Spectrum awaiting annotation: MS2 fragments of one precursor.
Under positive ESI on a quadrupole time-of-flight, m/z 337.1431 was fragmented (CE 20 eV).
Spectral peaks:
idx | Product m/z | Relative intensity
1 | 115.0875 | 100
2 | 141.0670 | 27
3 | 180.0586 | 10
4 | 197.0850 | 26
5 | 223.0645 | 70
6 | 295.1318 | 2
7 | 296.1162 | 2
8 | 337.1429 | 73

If [M+H]+ is correct, the neutral compound is 337.1431 - 1.0073 = 336.1358 Da.
Accurate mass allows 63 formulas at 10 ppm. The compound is C16H21ClN4O2 (+1.5 ppm, 8 rings plus double bonds).
Peak-by-peak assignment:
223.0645 C11H12ClN2O+, loss of C5H10N2O
197.0850 C10H14ClN2+, loss of C6H8N2O2
180.0586 C10H11ClN+, loss of C6H11N3O2
141.0670 C6H9N2O2+, loss of C10H13ClN2
115.0875 C5H11N2O+, loss of C11H11ClN2O
The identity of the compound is CC(=O)NC1CN(C(=O)NC2CCN(c3ccc(Cl)cc3)C2)C1, formula C16H21ClN4O2.
